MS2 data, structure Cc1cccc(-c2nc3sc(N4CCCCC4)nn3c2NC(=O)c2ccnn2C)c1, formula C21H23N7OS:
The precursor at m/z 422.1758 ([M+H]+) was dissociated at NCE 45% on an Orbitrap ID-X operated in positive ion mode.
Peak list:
mz,intensity,formula
69.0696,11,C5H9+
109.0394,100,C5H5N2O+
111.0914,5,
119.0489,3,
125.0165,3,
128.0526,22,
254.1161,11,
287.1326,8,
313.1358,3,
340.1222,6,C17H18N5OS+
422.1753,13,C21H24N7OS+
